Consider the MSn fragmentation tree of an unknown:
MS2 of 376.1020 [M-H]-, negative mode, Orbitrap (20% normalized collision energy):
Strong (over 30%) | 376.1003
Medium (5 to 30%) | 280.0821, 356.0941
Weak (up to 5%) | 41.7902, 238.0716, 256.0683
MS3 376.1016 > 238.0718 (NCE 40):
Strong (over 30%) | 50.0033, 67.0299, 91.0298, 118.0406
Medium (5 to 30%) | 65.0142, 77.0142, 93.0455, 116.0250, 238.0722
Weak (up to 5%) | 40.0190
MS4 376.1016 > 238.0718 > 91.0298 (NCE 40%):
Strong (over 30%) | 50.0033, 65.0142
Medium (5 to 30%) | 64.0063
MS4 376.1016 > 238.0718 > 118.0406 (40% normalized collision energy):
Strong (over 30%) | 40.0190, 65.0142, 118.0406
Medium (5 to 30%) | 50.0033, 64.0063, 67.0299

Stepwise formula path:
C17H13F3N5O2- -(C5H5F3O)-> C12H8N5O- -(C7H5N3O)-> C5H3N2-
Formula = C17H14F3N5O2
Smiles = O=C(Nc1cccnc1)c1cnn2c1NC(c1ccco1)CC2C(F)(F)F
